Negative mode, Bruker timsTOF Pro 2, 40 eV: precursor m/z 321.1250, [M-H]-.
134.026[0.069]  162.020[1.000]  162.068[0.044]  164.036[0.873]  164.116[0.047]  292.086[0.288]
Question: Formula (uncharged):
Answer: C19H18N2O3
Question: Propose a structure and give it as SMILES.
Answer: CCOc1ccc(NC(=O)c2cncc3ccccc23)cc1CO
